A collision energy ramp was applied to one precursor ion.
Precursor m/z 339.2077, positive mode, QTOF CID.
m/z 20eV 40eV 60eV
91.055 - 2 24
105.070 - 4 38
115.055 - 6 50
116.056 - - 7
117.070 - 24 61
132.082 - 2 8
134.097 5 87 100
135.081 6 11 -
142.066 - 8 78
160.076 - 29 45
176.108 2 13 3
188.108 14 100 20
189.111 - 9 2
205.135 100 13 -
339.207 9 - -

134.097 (C9H12N+) becomes the base peak at high energy, while 205.135 (C12H17N2O+) holds that role at low energy.
{"adduct": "[M+H]+", "formula": "C21H26N2O2", "smiles": "CC(CO)(NCCC(=O)N1CCc2ccccc2C1)c1ccccc1"}
